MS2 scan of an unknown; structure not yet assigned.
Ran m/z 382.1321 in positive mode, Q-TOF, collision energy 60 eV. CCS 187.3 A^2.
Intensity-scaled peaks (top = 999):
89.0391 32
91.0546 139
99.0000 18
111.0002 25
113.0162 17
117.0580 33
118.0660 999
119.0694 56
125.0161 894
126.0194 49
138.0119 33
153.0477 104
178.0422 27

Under [M+H]+, neutral M equals 382.1321 - 1.0073 = 381.1248 Da.
Elemental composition C21H20ClN3O2 (+1.1 ppm, RDBE 13), picked from 118 formulas within 10 ppm.
Fragment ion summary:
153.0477 C9H10Cl+, loss of C12H11N3O2
125.0161 C7H6Cl+, loss of C14H15N3O2; chlorobenzyl
118.0660 C8H8N+, loss of C13H13ClN2O2
117.0580 C8H7N+, loss of C13H14ClN2O2
91.0546 C7H7+, loss of C14H14ClN3O2; benzyl/tropylium
Solution: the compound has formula C21H20ClN3O2 and SMILES CC(=O)N1c2ccccc2CC1c1nc(C(C)(C)c2ccc(Cl)cc2)no1.
